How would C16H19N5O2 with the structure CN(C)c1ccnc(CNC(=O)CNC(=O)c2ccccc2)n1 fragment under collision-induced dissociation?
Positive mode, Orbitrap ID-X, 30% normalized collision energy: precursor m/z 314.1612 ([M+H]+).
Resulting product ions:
105.033 : 14%, 134.060 : 4%, 153.113 : 100%, 162.055 : 3%, 163.098 : 4%, 175.098 : 2%, 193.109 : 3%, 296.151 : 12%, 314.161 : 11%
